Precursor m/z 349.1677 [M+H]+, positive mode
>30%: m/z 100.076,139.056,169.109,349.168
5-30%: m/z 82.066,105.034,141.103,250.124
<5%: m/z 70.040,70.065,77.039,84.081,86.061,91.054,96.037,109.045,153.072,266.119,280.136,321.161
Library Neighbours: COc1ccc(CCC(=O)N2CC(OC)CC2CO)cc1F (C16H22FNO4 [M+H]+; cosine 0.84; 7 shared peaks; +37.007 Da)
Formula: C17H21FN4O3
Fragments: 266.119 C14H17FNO3+, 250.124 C14H17FNO2+, 139.056 C8H8FO+, 100.076 C5H10NO+, 82.066 C5H8N+
Diagnostic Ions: 109.045 = fluorobenzyl, 70.065 = pyrrolinium (proline/pyrrolidine immonium)
Smiles: N1(C(=O)CCc2ccc(OC)c(F)c2)CCC(O)(Cn2ccnn2)C1
Instrument: Bruker timsTOF Pro 2
Collision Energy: 20/40/60 eV combined
Ccs: 173.0
